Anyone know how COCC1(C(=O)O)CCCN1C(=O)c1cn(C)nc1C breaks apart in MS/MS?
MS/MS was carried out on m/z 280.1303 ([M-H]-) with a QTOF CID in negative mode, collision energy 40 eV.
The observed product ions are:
>30%	95.0619 [C5H7N2-] 161.0626 186.0670 [C10H8N3O-] 187.0745 189.0902 202.0982 [C11H12N3O-] 204.1141 [C11H14N3O-]
5-30%	163.0877 [C9H11N2O-] 174.0677 [C9H8N3O-] 176.0837 [C9H10N3O-] 185.0591 200.0818 [C11H10N3O-]
Collision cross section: 163.7
